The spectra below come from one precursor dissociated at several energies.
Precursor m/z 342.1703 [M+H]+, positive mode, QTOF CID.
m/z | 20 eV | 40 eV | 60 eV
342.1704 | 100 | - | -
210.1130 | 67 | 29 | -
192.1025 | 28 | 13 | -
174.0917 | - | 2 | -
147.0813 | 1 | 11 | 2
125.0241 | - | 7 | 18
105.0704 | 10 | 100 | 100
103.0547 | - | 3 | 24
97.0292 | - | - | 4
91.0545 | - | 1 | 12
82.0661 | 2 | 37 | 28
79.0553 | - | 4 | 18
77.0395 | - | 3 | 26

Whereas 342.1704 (C20H24NO4+) is the most intense fragment under gentle conditions, 105.0704 (C8H9+) prevails under harsh ones.
What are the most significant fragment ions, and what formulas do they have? 210.1130 C11H16NO3+; 192.1025 C11H14NO2+; 147.0813 C10H11O+; 125.0241 C6H5O3+; 105.0704 C8H9+; 103.0547 C8H7+; 91.0545 C7H7+; 82.0661 C5H8N+
What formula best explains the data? C20H23NO4
What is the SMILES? O=C(O)c1ccoc1CC1CCN(C(=O)C(C)c2ccccc2)CC1
